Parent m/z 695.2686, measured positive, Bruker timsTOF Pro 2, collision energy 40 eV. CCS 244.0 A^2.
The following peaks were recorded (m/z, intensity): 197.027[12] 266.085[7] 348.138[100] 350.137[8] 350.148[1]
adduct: [2M+H]+
formula: C17H21N3O3S
groups: amide, sulfone, benzene ring, pyrrolidine, pyrazole
smiles: Cc1ccc(S(C)(=O)=O)cc1C(=O)N1CCCC1c1cnn(C)c1
